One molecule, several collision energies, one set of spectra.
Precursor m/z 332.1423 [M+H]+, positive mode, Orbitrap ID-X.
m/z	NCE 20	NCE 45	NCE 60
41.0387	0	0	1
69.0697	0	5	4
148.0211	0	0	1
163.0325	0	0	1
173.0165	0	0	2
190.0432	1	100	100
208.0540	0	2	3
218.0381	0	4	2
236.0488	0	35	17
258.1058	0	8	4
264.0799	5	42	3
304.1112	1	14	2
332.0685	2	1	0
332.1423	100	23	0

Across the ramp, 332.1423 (C17H22N3O2S+) is the base peak at the low end and 190.0432 (C9H8N3S+) at the high end.
Peak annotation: 304.1112 C15H18N3O2S+; 264.0799 C12H14N3O2S+; 236.0488 C10H10N3O2S+; 190.0432 C9H8N3S+
Suggest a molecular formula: C17H21N3O2S
Elucidated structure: c12sc3ncnc(NC4CCCC4)c3c1C(C(=O)OCC)CC2
